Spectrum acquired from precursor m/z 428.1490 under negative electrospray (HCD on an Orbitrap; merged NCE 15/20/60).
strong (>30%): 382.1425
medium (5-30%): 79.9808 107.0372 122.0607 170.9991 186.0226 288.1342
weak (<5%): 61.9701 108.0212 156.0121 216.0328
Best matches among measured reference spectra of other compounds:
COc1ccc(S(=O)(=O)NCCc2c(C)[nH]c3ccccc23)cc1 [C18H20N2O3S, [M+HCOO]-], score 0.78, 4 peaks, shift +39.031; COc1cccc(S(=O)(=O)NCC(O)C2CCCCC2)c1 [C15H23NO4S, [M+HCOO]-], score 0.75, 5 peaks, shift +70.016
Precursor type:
[M+HCOO]-
Possible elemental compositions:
C12H25F4N3O4S (+1.6 ppm), C17H25N3O5S (-1.8 ppm), C25H21NO3 (-3.5 ppm), C17H23ClFN5O2 (-4.3 ppm), C21H25N3S2 (+4.7 ppm); 47 CHNOPSFCl formulas within 5 ppm
Best-fit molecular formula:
C17H25N3O5S
Can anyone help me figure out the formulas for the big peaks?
382.1425 C17H24N3O5S-; 170.9991 C6H5NO3S-; 107.0372 C6H5NO-
Count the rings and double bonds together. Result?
7
Assigned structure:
c1(C(=O)NCC2CCCN2CC=C)cc(S(N)(=O)=O)cc(OC)c1OC
Compound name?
Veralipride
